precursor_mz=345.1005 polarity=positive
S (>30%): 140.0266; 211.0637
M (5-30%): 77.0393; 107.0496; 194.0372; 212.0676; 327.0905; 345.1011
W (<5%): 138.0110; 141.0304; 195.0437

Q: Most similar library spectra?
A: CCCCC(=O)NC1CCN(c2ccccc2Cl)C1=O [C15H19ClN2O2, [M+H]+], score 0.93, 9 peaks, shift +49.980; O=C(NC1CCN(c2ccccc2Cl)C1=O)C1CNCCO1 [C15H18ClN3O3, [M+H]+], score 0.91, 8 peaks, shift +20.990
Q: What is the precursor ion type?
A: [M+H]+
Q: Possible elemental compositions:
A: C17H9FN8 (-0.6 ppm), C19H12F4N2 (-1.3 ppm), C18H17ClN2O3 (+1.3 ppm); 92 CHNOPSFCl formulas within 10 ppm
Q: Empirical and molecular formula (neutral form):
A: C18H17ClN2O3
Q: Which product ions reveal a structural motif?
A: 77.0393 = phenyl
Q: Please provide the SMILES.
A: C1(=O)C(NC(=O)Cc2cccc(O)c2)CCN1c1ccccc1Cl
Q: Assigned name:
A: N-[1-(2-chlorophenyl)-2-oxopyrrolidin-3-yl]-2-(3-hydroxyphenyl)acetamide
Q: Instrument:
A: Bruker timsTOF Pro 2
Q: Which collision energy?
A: 20/40/60 eV combined
Q: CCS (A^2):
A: 179.7
